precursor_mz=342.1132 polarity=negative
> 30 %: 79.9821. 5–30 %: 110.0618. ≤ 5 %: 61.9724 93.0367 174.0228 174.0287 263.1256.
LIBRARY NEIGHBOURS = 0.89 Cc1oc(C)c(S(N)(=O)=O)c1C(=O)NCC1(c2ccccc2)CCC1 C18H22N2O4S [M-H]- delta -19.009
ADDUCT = [M-H]-
FORMULA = C14H21N3O5S
SMILES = Cc1oc(C)c(S(N)(=O)=O)c1C(=O)NCCCN1CCCC1=O
NAME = 2,5-dimethyl-N-[3-(2-oxopyrrolidin-1-yl)propyl]-4-sulfamoylfuran-3-carboxamide
INSTRUMENT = Bruker timsTOF Pro 2
COLLISION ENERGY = 40 eV
CCS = 178.6
